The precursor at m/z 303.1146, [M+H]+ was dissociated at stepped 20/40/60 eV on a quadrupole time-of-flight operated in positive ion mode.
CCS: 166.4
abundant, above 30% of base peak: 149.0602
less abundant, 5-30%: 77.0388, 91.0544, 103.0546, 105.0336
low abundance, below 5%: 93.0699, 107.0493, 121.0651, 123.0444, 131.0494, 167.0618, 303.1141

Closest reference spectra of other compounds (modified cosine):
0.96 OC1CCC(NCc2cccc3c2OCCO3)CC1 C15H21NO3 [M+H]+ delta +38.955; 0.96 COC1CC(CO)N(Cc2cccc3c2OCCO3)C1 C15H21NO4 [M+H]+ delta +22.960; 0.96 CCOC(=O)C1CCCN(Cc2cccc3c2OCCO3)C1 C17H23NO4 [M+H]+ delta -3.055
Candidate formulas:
C13H16F2N2O4 (-1.6 ppm), C16H15FN2O3 (+2.2 ppm), C9H18N8S2 (-7.5 ppm), C12H21ClF2O4 (-7.7 ppm), C9H20F2N4OS2 (+8.8 ppm); 50 CHNOPSFCl formulas within 10 ppm
What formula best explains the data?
C16H15FN2O3
Determine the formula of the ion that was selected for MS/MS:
C16H16FN2O3+
What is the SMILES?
O=C(NCc1cccc2c1OCCO2)Nc1ccccc1F
